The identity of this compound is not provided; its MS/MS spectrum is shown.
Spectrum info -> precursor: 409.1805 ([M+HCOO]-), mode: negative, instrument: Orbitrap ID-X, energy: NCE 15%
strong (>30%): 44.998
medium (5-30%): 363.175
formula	C19H28N2O3S
groups	amide, sulfonamide, benzene ring, pyrrolidine
name	N-{[(2R)-1-methanesulfonylpyrrolidin-2-yl]methyl}-4-phenylcyclohexane-1-carboxamide
smiles	CS(=O)(=O)N1CCCC1CNC(=O)C1CCC(c2ccccc2)CC1
